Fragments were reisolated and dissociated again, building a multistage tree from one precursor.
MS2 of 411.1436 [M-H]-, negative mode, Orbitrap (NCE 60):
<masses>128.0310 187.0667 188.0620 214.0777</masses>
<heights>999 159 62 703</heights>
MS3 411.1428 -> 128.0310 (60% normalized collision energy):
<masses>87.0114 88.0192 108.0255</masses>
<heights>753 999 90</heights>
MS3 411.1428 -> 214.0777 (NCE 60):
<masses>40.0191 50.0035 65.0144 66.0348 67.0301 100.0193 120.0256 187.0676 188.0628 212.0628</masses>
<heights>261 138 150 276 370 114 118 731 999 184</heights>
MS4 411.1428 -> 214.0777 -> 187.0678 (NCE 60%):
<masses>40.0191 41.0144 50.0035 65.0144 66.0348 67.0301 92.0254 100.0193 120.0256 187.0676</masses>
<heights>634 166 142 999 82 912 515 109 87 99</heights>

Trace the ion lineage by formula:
C22H18F3N4O- -(C16H14FN3O)-> C6H4F2N-
C22H18F3N4O- -(C10H9F2NO)-> C12H9FN3- -(CHN)-> C11H8FN2-
Q: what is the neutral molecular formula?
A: C22H19F3N4O
Q: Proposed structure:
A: O=C(Nc1cc(F)cc(F)c1)C1CCCN(c2ccnc(-c3ccc(F)cc3)n2)C1
